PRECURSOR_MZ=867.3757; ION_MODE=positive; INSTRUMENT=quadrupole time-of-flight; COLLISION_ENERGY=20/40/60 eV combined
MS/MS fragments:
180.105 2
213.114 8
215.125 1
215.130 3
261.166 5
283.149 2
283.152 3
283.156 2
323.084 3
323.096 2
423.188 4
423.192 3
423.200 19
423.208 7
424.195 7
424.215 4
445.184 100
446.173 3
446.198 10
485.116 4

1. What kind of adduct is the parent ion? [2M+Na]+
2. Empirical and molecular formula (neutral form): C21H25F3N4O2
3. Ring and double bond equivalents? 10
4. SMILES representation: CC(C)(Oc1ccc(C(F)(F)F)cc1)C(=O)N1CCCC(c2n[nH]c(C3CC3)n2)C1
